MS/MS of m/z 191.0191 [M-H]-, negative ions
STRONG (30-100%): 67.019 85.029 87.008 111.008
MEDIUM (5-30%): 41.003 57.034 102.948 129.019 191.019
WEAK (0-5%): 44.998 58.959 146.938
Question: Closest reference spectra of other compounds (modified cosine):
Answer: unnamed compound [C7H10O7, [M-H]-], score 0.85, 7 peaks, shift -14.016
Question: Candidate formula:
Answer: C6H8O7
Question: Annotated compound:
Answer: citric acid
Question: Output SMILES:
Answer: O=C(O)CC(O)(CC(=O)O)C(=O)O
Question: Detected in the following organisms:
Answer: Caenorhabditis elegans, Aronia melanocarpa and 18 more
Question: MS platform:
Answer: Orbitrap ID-X, MSn scans merged into one pseudo-MS2
Question: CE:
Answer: NCE 15/20/30/40/60 merged
